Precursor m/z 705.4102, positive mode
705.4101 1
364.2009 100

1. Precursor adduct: [2M+Na]+
2. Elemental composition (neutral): C20H27N3O2
3. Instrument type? Bruker timsTOF Pro 2
4. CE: 20 eV
5. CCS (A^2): 268.2
